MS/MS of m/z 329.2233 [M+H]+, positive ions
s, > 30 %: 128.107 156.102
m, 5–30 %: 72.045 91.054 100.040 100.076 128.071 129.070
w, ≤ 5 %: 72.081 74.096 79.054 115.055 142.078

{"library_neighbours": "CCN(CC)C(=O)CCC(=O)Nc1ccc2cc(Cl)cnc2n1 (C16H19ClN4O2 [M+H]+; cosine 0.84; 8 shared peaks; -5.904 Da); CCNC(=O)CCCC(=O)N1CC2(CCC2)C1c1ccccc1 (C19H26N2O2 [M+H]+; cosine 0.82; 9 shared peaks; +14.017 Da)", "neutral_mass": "328.2151", "formula": "C20H28N2O2", "precursor_ion": "C20H29N2O2+", "smiles": "c1ccc(C2N(C(=O)CCC(=O)N(CC)CC)CC23CCC3)cc1", "instrument": "Bruker timsTOF Pro 2", "collision_energy": "40 eV", "ccs": "183.4"}
